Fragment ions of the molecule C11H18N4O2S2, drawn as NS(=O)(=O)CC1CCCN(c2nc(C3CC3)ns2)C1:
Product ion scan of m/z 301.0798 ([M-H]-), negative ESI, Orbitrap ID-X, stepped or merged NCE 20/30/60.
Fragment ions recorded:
61.9701 = 39.6 (NOS-)
63.9619 = 15.0 (O2S-)
64.9698 = 5.7 (HO2S-)
78.9728 = 12.4 (HNO2S-)
79.9807 = 100.0 (H2NO2S-)
138.1032 = 2.3
140.0285 = 7.4 (C5H6N3S-)
160.0435 = 3.4 (C6H10NO2S-)
220.0913 = 4.6 (C11H14N3S-)
237.1180 = 2.6
301.0800 = 87.2 (C11H17N4O2S2-)
